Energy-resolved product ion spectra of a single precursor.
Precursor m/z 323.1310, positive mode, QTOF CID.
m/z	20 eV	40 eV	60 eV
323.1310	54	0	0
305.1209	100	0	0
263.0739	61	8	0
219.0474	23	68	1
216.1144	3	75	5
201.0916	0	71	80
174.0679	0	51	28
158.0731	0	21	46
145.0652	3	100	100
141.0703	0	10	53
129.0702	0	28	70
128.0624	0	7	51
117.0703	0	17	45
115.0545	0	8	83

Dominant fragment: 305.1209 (C17H21O3S+) at low energy, 145.0652 (C10H9O+) at high energy.
Question: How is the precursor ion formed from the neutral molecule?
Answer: [M+H]+
Question: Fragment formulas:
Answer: 305.1209 C17H21O3S+; 263.0739 C14H15O3S+; 219.0474 C12H11O2S+; 216.1144 C14H16O2+; 201.0916 C13H13O2+; 174.0679 C11H10O2+; 158.0731 C11H10O+; 145.0652 C10H9O+
Question: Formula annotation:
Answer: C17H22O4S
Question: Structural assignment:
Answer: Cc1cc2oc(=O)cc(CSCC(O)CO)c2cc1C(C)C
